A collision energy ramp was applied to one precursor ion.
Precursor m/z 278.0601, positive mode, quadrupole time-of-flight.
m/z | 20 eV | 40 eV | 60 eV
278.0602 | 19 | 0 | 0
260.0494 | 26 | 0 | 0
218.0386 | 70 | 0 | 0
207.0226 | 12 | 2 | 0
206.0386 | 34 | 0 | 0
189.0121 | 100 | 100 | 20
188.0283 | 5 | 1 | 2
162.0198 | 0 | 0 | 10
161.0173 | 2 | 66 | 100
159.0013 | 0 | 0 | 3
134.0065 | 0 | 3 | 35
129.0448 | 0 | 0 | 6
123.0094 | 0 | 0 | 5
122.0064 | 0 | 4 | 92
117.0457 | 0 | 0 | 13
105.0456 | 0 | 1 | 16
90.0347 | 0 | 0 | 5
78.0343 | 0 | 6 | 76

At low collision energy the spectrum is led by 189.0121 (C9H5N2OS+); at high energy, 161.0173 (C8H5N2S+) takes over.
adduct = [M+H]+
formula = C12H11N3O3S
smiles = n1ccccc1-c1nc(C(=O)NCCC(=O)O)cs1
